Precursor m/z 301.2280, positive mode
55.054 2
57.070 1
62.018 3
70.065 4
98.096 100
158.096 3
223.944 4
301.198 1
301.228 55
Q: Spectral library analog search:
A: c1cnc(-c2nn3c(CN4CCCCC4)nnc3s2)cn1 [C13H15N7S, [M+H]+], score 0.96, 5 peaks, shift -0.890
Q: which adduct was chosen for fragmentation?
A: [M+H]+
Q: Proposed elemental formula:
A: C19H28N2O
Q: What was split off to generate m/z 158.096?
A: C8H17NO
Q: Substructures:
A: amide; tertiary amine; benzene ring; piperidine
Q: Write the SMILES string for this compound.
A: O=C(CCN1CCCCC1)Nc1ccc(C2CCCC2)cc1
Q: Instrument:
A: Orbitrap ID-X
Q: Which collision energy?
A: stepped or merged NCE 20/30/60
